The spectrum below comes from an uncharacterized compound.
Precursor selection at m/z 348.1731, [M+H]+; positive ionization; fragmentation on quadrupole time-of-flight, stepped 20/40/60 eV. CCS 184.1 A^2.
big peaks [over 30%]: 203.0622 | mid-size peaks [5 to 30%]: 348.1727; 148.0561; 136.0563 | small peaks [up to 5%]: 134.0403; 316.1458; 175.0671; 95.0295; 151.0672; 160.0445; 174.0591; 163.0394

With [M+H]+ as the ion type, we get M = 348.1731 - 1.0073 = 347.1658.
Candidates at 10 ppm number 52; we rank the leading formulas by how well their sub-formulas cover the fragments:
C18H22FN3O3 +3.8 ppm, 100%
C19H26NO3P +2.3 ppm, 86%
C9H24F2N7O3P +3.4 ppm, 79%
C10H26FN5O5S +5.6 ppm, 78%
C20H26ClNO2 +1.8 ppm, 77%
Unlike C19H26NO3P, C18H22FN3O3 can explain m/z 95.0295, namely as C6H4F+.
Fragment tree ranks C18H22FN3O3 first (+3.8 ppm, RDBE 9).
Interpreting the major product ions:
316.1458 C17H19FN3O2+, loss of methanol (CH4O)
203.0622 C11H8FN2O+, loss of C7H15NO2
175.0671 C10H8FN2+, loss of C8H15NO3
95.0295 C6H4F+, loss of C12H19N3O3
Product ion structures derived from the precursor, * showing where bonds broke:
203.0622 *C(=O)c1cnn(-c2ccc(F)cc2)c1C
175.0671 *c1cnn(-c2ccc(F)cc2)c1C
95.0295 *c1ccc(F)cc1
Formula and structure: C18H22FN3O3; COCC1CC(OC)CN1C(=O)c1cnn(-c2ccc(F)cc2)c1C
